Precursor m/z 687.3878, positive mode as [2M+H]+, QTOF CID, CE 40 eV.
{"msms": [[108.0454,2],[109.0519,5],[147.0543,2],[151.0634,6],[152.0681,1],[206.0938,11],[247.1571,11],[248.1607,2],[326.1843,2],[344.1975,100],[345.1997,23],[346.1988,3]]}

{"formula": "C19H25N3O3", "fragments": "344.1975 C19H26N3O3+; 206.0938 C10H12N3O2+", "smiles": "c1(NC(=O)CCC2CCCCC2)ccc(OCc2nnc(C)o2)cc1", "name": "3-cyclohexyl-N-{4-[(5-methyl-1,3,4-oxadiazol-2-yl)methoxy]phenyl}propanamide"}
